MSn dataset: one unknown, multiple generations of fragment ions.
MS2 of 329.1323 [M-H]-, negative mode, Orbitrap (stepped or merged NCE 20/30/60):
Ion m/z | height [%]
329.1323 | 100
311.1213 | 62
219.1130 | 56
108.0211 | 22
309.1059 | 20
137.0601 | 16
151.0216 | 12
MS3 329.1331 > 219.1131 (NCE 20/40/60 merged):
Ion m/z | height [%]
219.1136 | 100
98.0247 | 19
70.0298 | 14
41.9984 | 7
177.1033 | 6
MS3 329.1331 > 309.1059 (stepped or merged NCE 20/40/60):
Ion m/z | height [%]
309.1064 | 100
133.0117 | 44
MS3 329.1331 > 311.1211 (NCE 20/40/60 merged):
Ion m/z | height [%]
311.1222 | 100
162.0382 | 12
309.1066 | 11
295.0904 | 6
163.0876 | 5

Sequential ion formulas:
C18H21N2O2S- -(C6H6S)-> C12H15N2O2-
C18H21N2O2S- -(H4O)-> C18H17N2OS-
C18H21N2O2S- -(H2O)-> C18H19N2OS-
- Which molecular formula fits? C18H22N2O2S
- Best-matching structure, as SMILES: c1ccc(C(=O)NCC2(O)CCCc3sccc32)cc1N(C)C
